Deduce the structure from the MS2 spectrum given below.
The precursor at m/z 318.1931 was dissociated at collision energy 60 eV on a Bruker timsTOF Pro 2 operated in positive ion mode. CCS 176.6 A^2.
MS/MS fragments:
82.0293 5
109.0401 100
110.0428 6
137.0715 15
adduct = [M+H]+
formula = C16H23N5O2
rdbe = 8
smiles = CCn1ncc(C(=O)NC2CCC(Cc3nnc(C)o3)C2)c1C
